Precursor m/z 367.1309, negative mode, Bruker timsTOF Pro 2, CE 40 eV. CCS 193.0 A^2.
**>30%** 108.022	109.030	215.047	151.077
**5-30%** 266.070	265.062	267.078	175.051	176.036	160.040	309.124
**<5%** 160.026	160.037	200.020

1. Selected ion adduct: [M-H]-
2. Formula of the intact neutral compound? C20H20N2O5
3. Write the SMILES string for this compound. CCCOc1ccccc1OCC(=O)Nc1ccc2c(c1)C(=O)N(C)C2=O
